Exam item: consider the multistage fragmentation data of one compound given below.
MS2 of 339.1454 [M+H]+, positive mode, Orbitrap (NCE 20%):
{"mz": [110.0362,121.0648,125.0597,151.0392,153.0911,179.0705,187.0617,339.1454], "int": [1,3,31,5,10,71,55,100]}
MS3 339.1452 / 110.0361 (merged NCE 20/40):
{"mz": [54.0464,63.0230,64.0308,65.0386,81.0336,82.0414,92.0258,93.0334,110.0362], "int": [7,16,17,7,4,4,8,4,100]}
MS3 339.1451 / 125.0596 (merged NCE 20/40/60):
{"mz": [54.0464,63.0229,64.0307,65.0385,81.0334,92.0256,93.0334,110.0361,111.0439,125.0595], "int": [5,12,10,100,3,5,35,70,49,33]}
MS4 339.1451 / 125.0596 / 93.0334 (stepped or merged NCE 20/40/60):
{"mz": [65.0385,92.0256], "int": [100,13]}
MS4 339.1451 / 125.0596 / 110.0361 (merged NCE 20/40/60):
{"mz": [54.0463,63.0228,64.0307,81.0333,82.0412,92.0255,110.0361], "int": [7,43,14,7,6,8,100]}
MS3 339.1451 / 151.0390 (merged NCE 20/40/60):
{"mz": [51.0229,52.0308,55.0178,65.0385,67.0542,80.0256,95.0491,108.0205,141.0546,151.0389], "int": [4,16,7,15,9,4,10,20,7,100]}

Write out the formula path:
C18H19N4O3+, minus C11H10N4O gives C7H9O2+, minus CH4O gives C6H5O+
C18H19N4O3+, minus C11H10N4O gives C7H9O2+, minus CH3 gives C6H6O2+
C18H19N4O3+, minus C10H12N4 gives C8H7O3+
formula: C18H18N4O3
smiles: CCOc1ccc(C(=O)Nc2cccc(-c3ncn[nH]3)c2)cc1OC
